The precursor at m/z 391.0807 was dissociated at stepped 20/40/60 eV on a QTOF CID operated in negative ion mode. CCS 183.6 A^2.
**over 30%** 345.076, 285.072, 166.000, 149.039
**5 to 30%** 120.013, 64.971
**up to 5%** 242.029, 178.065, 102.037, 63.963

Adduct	[M+HCOO]-
Neutral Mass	346.0821
Formula	C14H19FN2O3S2
Groups	amide; sulfonamide; thioether; benzene ring; aryl fluoride
Smiles	O=C(Cc1ccc(F)cc1)NCCS(=O)(=O)N1CCSCC1
